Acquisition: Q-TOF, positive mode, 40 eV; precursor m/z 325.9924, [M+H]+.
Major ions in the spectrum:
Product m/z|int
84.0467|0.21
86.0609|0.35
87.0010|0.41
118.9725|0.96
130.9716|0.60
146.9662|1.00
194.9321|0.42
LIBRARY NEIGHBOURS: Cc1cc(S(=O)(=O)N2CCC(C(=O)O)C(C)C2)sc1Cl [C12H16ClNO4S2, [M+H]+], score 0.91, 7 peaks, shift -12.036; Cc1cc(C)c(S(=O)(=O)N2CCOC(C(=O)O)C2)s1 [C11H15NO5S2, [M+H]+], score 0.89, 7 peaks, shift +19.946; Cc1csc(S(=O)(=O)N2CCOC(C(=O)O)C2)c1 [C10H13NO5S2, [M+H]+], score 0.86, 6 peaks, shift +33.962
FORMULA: C10H12ClNO5S2
FRAGMENTS: 194.9321 C5H4ClO2S2+, 130.9716 C5H4ClS+, 118.9725 C4H4ClS+, 86.0609 C4H8NO+
SMILES: Cc1cc(S(=O)(=O)N2CCOC(C(=O)O)C2)sc1Cl
